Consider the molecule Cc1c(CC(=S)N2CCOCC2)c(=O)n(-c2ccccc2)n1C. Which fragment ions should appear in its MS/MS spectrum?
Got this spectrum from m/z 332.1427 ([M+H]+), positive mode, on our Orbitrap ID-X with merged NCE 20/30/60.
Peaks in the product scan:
56.0494:24[C3H6N+] 82.0650:14 114.0372:2[C5H8NS+] 125.0294:5[C6H7NS+] 136.0215:2 142.0322:4[C6H8NOS+] 153.0242:7[C7H7NOS+] 163.0387:3 183.0918:3[C12H11N2+] 197.0711:6 201.1024:11[C12H13N2O+] 211.0869:6 212.0946:9 217.0796:3[C12H13N2S+] 245.0743:100[C13H13N2OS+] 332.1425:44[C17H22N3O2S+]
